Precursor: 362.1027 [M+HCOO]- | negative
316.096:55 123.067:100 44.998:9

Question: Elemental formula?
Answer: C15H16ClN5O
Question: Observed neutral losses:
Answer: CH2O2 (formic acid from the adduct) to 316.096
Question: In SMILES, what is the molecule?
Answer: O=C(NC1CCc2c(Cl)cccc21)N1CCn2cnnc2C1
Question: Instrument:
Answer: Orbitrap ID-X
Question: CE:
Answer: 20% (normalized)
